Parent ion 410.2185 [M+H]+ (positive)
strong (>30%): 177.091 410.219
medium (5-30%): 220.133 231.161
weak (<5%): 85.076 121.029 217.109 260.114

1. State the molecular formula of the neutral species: C22H27N5O3
2. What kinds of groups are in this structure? amide, benzene ring, pyrazole
3. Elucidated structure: O=C(NCCn1nc(-n2nc(C)cc2C)ccc1=O)c1ccc(OCCCC)cc1
4. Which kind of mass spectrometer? Orbitrap ID-X
5. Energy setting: NCE 20%
